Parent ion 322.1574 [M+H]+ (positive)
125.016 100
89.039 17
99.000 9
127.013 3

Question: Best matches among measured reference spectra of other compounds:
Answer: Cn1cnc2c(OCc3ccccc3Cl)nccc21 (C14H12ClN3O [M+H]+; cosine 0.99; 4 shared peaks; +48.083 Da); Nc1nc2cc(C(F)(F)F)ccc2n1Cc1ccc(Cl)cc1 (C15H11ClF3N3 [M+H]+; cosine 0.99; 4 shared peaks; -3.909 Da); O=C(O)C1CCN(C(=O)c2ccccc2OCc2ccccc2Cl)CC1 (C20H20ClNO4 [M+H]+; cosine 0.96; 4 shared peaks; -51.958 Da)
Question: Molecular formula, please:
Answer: C18H24ClNO2
Question: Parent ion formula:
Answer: C18H25ClNO2+
Question: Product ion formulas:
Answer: 125.016 C7H6Cl+, 89.039 C7H5+
Question: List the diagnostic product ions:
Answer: 125.016 = chlorobenzyl
Question: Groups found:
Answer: carboxylic acid, tertiary amine, benzene ring, aryl chloride
Question: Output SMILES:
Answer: O=C(O)CCCN(Cc1ccccc1Cl)CC1CC2CC2C1
Question: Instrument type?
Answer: Bruker timsTOF Pro 2
Question: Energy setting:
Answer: 60 eV
Question: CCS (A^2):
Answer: 173.7
